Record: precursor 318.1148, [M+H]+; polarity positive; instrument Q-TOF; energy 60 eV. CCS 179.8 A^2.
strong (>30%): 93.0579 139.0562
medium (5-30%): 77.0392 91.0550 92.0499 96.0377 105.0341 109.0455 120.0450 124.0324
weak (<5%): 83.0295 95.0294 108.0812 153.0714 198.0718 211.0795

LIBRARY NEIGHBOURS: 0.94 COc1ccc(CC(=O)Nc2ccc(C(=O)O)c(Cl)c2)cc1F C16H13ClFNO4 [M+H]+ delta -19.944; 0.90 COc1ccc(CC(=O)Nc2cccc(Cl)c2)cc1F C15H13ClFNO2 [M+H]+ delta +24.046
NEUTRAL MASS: 317.1063
FORMULA: C17H16FNO4
NAME: methyl 4-[2-(3-fluoro-4-methoxyphenyl)acetamido]benzoate
SMILES: COC(=O)c1ccc(NC(=O)Cc2ccc(OC)c(F)c2)cc1
